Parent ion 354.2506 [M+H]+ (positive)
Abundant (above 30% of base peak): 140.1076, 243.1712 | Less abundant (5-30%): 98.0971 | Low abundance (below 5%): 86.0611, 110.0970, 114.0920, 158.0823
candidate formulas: C14H32FN5O4 (-1.4 ppm), C17H31N5O3 (+1.8 ppm), C12H29F2N9O (-8.5 ppm), C15H30F3N5O (+8.7 ppm), C17H36FNO3S (+9.4 ppm); 16 CHNOPSFCl formulas within 10 ppm
formula: C17H31N5O3
precursor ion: C17H32N5O3+
fragments: 243.1712 C12H23N2O3+, 140.1076 C8H14NO+, 98.0971 C6H12N+
smiles: CCn1c(C)nnc1CN1CC(COCC(=O)N(C)C)OC(C)(C)C1
instrument: Bruker timsTOF Pro 2
collision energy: 40 eV
ccs: 186.0
